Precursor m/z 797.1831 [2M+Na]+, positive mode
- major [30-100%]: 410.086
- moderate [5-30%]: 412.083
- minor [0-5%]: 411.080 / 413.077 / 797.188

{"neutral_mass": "387.0961", "formula": "C17H17ClF3N3O2", "rdbe": "9", "instrument": "Bruker timsTOF Pro 2", "collision_energy": "20/40/60 eV combined", "ccs": "279.6"}
